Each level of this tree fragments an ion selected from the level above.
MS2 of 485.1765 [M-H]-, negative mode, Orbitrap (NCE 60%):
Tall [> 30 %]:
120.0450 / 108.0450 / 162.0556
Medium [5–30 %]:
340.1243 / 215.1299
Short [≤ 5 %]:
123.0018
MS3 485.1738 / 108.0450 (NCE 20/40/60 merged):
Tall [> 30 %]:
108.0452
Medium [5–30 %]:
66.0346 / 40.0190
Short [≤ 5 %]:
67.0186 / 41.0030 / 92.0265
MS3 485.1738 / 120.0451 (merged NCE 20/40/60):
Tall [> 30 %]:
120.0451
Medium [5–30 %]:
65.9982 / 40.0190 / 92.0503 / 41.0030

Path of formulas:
C26H25N6O2S-, minus C20H19N5OS gives C6H6NO-
C26H25N6O2S-, minus C19H19N5OS gives C7H6NO-
FORMULA	C26H26N6O2S
CLASS	Diazinanes / Piperazines
SMILES	n1c(Nc2ccc(N3CCN(C)CC3)cc2)nc(Oc2cccc(NC(=O)C=C)c2)c2sccc12
NAME	Olmutinib
